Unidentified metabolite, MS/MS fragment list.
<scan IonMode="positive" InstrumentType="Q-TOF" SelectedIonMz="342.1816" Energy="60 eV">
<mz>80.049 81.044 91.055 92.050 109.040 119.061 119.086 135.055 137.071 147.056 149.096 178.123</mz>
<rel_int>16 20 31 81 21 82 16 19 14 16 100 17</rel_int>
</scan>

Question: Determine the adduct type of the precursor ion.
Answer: [M+H]+
Question: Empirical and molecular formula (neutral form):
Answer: C19H23N3O3
Question: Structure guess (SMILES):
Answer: COc1ccc2c(c1)CCN(C(=O)c1c[nH]nc1C1CCOC1)CC2
